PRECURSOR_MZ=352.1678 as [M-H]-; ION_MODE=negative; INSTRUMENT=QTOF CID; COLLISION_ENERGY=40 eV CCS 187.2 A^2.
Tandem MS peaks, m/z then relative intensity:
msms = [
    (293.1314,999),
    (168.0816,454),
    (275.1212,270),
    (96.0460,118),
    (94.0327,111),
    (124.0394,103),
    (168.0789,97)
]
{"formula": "C20H23N3O3", "rdbe": "11", "groups": "amide, alcohol, benzene ring, pyridine, piperidine", "smiles": "C1N(C(=O)c2cncc(-c3ccc(C)cc3)c2)CCCC1(O)CC(N)=O"}
